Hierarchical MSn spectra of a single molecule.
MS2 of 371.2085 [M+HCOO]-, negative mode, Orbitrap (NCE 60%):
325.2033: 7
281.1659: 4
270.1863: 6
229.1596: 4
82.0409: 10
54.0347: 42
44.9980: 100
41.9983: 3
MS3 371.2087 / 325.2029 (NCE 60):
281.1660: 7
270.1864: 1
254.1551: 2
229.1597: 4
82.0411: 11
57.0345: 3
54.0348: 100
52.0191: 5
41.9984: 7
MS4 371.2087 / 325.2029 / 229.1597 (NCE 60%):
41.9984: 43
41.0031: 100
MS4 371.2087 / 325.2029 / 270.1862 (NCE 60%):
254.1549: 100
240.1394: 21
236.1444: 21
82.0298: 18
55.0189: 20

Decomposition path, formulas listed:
C20H27N4O3-, minus CH2O2 gives C19H25N4O-, minus C3H4N4 gives C16H21O-
Question: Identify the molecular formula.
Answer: C19H26N4O
Question: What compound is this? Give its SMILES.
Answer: CC1(C)CCC(C)(C)c2ccc(C(=O)NCc3cnnn3C)cc21
